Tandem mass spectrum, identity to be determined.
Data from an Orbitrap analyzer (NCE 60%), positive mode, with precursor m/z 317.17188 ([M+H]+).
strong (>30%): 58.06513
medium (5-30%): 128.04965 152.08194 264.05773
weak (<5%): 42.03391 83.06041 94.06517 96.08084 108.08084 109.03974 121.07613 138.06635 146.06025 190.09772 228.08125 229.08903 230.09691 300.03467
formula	C15H20N6O2
groups	methoxy; tertiary amine; aniline nitrogen; pyrrolidine; pyrimidine
smiles	COc1ccnc(N2CC3CN(Cc4nc(C)no4)CC3C2)n1
